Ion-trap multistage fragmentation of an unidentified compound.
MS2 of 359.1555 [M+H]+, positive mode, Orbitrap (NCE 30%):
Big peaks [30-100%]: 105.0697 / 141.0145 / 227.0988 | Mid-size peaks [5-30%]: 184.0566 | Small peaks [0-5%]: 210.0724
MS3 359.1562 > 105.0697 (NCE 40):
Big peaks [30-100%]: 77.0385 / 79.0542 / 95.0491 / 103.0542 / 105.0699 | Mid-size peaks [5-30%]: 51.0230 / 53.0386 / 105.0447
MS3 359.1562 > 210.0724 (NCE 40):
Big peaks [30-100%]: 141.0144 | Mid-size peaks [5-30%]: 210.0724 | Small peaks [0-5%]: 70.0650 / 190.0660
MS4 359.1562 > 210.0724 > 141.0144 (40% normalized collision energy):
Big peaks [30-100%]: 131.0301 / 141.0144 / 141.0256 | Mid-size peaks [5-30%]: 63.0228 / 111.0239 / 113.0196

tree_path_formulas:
C20H21F2N2O2+ -(C12H12F2N2O2)-> C8H9+
C20H21F2N2O2+ -(C9H11NO)-> C11H10F2NO+ -(C4H7N)-> C7H3F2O+
formula: C20H20F2N2O2
smiles: Cc1ccc(CC(=O)N2CCN(C(=O)c3ccc(F)cc3F)CC2)cc1
